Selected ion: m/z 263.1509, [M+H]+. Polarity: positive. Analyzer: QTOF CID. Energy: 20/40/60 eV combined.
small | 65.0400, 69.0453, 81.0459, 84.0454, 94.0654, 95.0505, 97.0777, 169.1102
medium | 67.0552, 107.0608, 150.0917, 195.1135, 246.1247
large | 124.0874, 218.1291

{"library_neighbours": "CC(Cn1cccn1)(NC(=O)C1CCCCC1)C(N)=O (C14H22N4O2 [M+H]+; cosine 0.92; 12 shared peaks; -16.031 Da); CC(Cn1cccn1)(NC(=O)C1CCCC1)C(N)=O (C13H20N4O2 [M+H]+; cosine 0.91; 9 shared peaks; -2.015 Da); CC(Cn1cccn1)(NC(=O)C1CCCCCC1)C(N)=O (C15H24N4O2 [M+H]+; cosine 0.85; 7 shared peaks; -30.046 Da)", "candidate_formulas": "C13H18N4O2 (+2.5 ppm), C11H23N2O3P (-3.8 ppm), C13H26OS2 (+4.3 ppm), C8H19ClN8 (+5.7 ppm); 8 CHNOPSFCl formulas within 10 ppm", "formula": "C13H18N4O2", "groups": "amide, pyrazole", "smiles": "C(=O)(NC(C)(Cn1cccn1)C(N)=O)C1CC=CC1"}
